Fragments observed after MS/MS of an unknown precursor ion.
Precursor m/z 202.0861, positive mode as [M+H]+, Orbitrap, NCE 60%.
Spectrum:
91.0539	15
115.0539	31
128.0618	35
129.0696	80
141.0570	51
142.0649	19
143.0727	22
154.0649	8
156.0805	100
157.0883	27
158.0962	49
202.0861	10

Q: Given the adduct [M+H]+, what is the neutral mass? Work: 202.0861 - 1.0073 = 201.0788 Da.
Q: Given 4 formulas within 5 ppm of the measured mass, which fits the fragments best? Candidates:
C12H11NO2 -0.8 ppm, 100%
C4H13ClFN5O -2.2 ppm, 4%
C7H12ClN5 +3.5 ppm, 4%
C5H11N7S -4.2 ppm, 0%
Peak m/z 156.0805 is consistent with C11H10N+, a subformula of C12H11NO2 but not of C7H12ClN5.
Top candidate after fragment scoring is C12H11NO2 at -0.8 ppm with RDBE 8.
Top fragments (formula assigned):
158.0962 C11H12N+, loss of carbon dioxide (CO2)
157.0883 C11H11N+, loss of CHO2
156.0805 C11H10N+, loss of formic acid (or H2O + CO) (CH2O2)
154.0649 C11H8N+, loss of CH4O2
143.0727 C10H9N+, loss of C2H3O2
142.0649 C10H8N+, loss of C2H4O2
141.0570 C10H7N+, loss of C2H5O2
Pieces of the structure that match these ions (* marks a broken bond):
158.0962 *c1cc2cc(C)ccc2nc1C
157.0883 *c1cc2cc(C)ccc2nc1C
156.0805 *c1cc2cc(C)ccc2nc1C
154.0649 *c1cc2cc(C)ccc2nc1C
Pretty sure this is 2,6-Dimethylquinoline-3-carboxylic acid, C12H11NO2, SMILES Cc1ccc2nc(C)c(C(=O)O)cc2c1.
